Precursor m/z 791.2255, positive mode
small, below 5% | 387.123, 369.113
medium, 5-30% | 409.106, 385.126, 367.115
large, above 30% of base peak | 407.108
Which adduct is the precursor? [2M+Na]+
Formula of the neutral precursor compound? C17H24N2O4S2
Which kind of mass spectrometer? Bruker timsTOF Pro 2
Energy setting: 40 eV
CCS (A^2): 266.4
